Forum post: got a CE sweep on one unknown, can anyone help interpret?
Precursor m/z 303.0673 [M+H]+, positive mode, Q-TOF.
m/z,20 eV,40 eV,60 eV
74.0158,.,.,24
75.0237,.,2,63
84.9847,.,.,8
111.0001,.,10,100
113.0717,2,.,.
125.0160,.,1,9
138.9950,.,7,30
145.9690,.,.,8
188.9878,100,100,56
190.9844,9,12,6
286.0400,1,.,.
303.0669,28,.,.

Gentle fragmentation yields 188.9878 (C8H7Cl2O+) as the main ion, while stronger fragmentation makes 111.0001 (C6H4Cl+) the main ion.
- Determine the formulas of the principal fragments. 188.9878 C8H7Cl2O+; 138.9950 C7H4ClO+; 111.0001 C6H4Cl+
- Candidate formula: C13H16Cl2N2O2
- Write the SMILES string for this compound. COc1cc(Cl)c(CN2CCC(C(N)=O)C2)cc1Cl
